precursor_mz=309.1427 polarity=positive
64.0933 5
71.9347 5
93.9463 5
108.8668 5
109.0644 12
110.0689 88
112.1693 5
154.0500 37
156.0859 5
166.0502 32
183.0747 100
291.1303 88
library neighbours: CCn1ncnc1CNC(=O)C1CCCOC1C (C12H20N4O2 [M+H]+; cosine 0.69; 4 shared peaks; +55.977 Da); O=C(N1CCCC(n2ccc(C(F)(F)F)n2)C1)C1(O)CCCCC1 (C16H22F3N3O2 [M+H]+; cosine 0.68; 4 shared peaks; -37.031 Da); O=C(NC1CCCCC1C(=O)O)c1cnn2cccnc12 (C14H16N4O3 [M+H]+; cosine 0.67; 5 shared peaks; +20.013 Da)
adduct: [M+H]+
formula: C13H19F3N2O3
fragments: 291.1303 C13H18F3N2O2+, 183.0747 C6H10F3N2O+, 166.0502 C8H8NO3+, 154.0500 C7H8NO3+, 109.0644 C7H9O+
smiles: C(=O)(N1CC(C(N)=O)C(C(F)(F)F)C1)C1(O)CCCCC1
instrument: Bruker timsTOF Pro 2
collision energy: 20/40/60 eV combined
ccs: 158.9
